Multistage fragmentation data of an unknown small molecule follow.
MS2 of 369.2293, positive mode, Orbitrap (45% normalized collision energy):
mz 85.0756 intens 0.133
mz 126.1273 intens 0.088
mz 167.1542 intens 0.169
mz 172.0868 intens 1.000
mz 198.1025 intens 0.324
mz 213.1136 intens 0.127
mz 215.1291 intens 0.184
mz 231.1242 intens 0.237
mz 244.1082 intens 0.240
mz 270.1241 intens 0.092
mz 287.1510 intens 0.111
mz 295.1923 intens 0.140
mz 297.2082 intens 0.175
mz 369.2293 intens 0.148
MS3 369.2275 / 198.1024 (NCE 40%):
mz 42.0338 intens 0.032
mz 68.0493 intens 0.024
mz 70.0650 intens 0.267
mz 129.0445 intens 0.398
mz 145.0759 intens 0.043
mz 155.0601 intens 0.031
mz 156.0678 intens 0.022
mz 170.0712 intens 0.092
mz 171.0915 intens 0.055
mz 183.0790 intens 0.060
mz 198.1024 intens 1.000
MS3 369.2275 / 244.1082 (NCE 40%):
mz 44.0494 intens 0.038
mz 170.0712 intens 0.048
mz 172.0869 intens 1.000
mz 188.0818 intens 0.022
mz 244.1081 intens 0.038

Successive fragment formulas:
C21H29N4O2+, minus C9H17NO2 gives C12H12N3+
C21H29N4O2+, minus C8H15N gives C13H14N3O2+
{"adduct": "[M+H]+", "formula": "C21H28N4O2", "smiles": "CCOC(=O)c1nc(N2CCN(C3CCCCC3)CC2)c2ccccc2n1"}
